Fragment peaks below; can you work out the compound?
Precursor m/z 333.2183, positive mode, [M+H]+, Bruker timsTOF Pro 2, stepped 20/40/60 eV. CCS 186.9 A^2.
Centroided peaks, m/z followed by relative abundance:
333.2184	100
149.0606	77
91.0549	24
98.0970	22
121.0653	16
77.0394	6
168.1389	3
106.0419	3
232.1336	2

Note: [M+H]+ assumed; M = 333.2183 - 1.0073 = 332.2110 Da.
Mass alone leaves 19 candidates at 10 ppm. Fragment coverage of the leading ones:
C12H28N8OS +1.0 ppm, 100%
C19H28N2O3 +3.1 ppm, 100%
C14H29ClN6O +5.7 ppm, 70%
Tied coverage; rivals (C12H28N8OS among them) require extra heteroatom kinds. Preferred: C19H28N2O3, +3.1 ppm, RDBE 7.
Fragment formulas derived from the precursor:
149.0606 C9H9O2+, loss of C10H20N2O
121.0653 C8H9O+, loss of C11H20N2O2
98.0970 C6H12N+, loss of C13H17NO3
91.0549 C7H7+, loss of C12H22N2O3
77.0394 C6H5+, loss of C13H24N2O3; phenyl
Best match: COc1cc(C(=O)NC2CCN(CC3CCOC3)CC2)ccc1C [C19H28N2O3]
Caveat: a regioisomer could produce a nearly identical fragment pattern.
